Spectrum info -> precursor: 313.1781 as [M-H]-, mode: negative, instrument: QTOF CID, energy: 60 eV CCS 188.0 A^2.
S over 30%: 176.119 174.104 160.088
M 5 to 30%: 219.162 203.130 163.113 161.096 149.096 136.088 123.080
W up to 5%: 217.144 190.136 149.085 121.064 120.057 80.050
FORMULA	C16H22N6O
SMILES	CC(C)c1n[nH]c(C2CN(C(=O)c3cc[nH]n3)CC2C2CC2)n1
NAME	5-[(3R,4R)-4-cyclopropyl-1-(1H-pyrazole-3-carbonyl)pyrrolidin-3-yl]-3-(propan-2-yl)-1H-1,2,4-triazole
